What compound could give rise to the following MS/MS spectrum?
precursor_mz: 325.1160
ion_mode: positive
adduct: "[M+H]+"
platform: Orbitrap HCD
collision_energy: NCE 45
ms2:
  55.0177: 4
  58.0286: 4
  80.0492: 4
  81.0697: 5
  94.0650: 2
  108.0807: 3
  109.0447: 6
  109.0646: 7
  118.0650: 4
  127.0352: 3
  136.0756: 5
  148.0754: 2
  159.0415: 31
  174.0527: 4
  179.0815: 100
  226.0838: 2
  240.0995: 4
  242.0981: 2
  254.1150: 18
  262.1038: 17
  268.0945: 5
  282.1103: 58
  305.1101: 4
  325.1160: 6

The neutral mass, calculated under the [M+H]+ assumption, is 325.1160 - 1.0073 = 324.1087 Da.
Exam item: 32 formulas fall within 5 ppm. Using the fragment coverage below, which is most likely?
C7H17F4N6O2P +0.2 ppm, 81%
C16H15F3N2O2 +0.5 ppm, 100%
C14H12N8O2 +1.2 ppm, 89%
C11H13FN8O3 -2.3 ppm, 63%
C13H16F4N2O3 -3.0 ppm, 63%
Checked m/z 109.0447 again - fits C7H6F+ under C16H15F3N2O2, nothing fits under C14H12N8O2.
C16H15F3N2O2 was retained as the molecular formula: +0.5 ppm, RDBE 9, best fragment agreement.
Product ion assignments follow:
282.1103 C15H15F3NO+, loss of isocyanic acid (CHNO)
262.1038 C15H14F2NO+, loss of CH2FNO
254.1150 C14H15F3N+, loss of C2HNO2
179.0815 C9H11N2O2+, loss of C7H5F3
159.0415 C8H6F3+, loss of C8H10N2O2
136.0756 C8H10NO+, loss of C8H6F3NO
109.0646 C7H9O+, loss of C9H7F3N2O
109.0447 C7H6F+, loss of C9H10F2N2O2
81.0697 C6H9+, loss of C10H7F3N2O2
Each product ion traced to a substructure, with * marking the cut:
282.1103 *C(C1=C(N(*)C)CCCC1=O)c1cccc(C(F)(F)F)c1
179.0815 *C1NC(=O)N(C)C2=C1C(=O)CCC2
159.0415 *C(*)c1cccc(C(F)(F)F)c1
The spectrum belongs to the C16H15F3N2O2 compound FC(F)(F)c1cccc(C2NC(=O)N(C)C3=C2C(=O)CCC3)c1.
Stereochemistry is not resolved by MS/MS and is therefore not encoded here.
